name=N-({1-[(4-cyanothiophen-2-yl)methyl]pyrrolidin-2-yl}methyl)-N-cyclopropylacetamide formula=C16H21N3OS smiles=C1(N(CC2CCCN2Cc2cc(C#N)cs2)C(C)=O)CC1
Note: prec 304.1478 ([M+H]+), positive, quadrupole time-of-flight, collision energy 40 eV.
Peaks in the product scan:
126.092  100% C7H12NO+, 84.080  64% C5H10N+, 122.006  44% C6H4NS+, 113.084  12% C6H11NO+, 110.096  6% C7H12N+,
123.105  5% C8H13N+, 94.066  4% C6H8N+, 70.065  4% C4H8N+, 122.096  3% C8H12N+
Ion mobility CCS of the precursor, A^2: 170.4
